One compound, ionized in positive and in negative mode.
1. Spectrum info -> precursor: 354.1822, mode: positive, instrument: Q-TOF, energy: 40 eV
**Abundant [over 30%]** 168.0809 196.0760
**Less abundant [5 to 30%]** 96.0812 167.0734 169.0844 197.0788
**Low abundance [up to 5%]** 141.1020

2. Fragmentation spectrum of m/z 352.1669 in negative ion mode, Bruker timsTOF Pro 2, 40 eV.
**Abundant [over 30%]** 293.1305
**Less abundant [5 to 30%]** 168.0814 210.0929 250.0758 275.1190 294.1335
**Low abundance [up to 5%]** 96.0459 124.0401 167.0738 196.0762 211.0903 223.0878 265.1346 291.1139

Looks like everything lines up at 353.1749 from 354.1822 as [M+H]+; 353.1742 from 352.1669 as [M-H]- neutral.
FORMULA: C20H23N3O3
FRAGMENTS: from the [M+H]+ precursor, 196.0760 C13H10NO+; 168.0809 C12H10N+; 167.0734 C12H9N+; 96.0812 C6H10N+
SMILES: NC(=O)CC1(O)CCCN(C(=O)c2cccc(Nc3ccccc3)c2)C1
